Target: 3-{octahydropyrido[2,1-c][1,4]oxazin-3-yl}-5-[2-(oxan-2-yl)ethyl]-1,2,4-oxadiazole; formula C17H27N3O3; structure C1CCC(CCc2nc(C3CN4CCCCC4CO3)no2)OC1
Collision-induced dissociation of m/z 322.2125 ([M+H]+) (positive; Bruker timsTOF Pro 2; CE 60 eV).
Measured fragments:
(79.055,3) C6H7+
(81.071,4) C6H9+
(82.066,14) C5H8N+
(110.098,100) C7H12N+
(112.113,13) C7H14N+
(138.092,3) C8H12NO+
(140.108,27) C8H14NO+
(165.103,6) C9H13N2O+
Collision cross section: 187.7
